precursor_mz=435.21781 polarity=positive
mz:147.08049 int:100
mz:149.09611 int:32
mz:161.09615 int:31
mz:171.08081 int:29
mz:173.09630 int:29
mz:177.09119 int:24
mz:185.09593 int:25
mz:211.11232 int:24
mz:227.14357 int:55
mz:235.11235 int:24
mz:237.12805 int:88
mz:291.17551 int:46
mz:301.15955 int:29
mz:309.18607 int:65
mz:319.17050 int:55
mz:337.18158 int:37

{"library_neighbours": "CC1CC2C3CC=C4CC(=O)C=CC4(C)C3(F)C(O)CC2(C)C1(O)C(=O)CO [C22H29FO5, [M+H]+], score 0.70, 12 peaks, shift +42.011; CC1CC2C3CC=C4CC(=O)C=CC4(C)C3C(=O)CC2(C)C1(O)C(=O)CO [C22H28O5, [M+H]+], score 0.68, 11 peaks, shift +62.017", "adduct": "[M+H]+", "candidate_formulas": "C24H31FO6 (+0.2 ppm), C22H33F3O3S (+0.7 ppm), C21H32F2O7 (-2.5 ppm), C15H37Cl2N6O2P (+2.9 ppm); 71 CHNOPSFCl formulas within 5 ppm", "formula": "C24H31FO6", "class": "Lipids and lipid-like molecules > Steroids and steroid derivatives > Pregnane steroids", "name": "Dexamethasone acetate", "smiles": "O(CC(=O)C1(O)C(C)CC2C3CCC4=CC(=O)C=CC4(C)C3(F)C(O)CC21C)C(C)=O", "instrument": "Orbitrap ID-X", "collision_energy": "NCE 20"}
